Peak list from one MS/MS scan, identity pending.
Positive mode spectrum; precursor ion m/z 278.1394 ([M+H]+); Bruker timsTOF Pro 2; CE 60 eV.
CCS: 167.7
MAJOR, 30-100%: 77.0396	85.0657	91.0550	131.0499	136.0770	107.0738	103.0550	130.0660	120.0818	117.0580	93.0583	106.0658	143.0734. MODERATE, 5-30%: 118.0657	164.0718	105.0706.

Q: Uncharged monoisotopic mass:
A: 277.1314
Q: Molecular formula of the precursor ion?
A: C15H20NO4+
Q: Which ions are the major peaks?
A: 136.0770 C8H10NO+, 131.0499 C9H7O+, 130.0660 C9H8N+, 107.0738 C7H9N+, 103.0550 C8H7+, 91.0550 C7H7+, 85.0657 C5H9O+, 77.0396 C6H5+
Q: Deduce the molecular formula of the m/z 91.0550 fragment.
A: C7H7+
Q: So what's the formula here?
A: C15H19NO4
Q: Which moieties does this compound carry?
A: carboxylic acid; amide; benzene ring
Q: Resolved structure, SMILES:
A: Cc1cc(C)c(C(=O)O)cc1NC(=O)C1CCCCO1
